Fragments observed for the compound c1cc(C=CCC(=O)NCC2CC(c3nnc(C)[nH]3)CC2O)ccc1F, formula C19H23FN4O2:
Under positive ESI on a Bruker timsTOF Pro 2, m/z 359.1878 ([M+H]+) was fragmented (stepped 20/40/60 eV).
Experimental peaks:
peak, m/z (Th), int
1, 115.055, 7
2, 134.072, 14
3, 135.062, 21
4, 147.080, 13
5, 162.103, 96
6, 179.130, 14
7, 341.179, 100
8, 359.189, 26
Collision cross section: 193.2
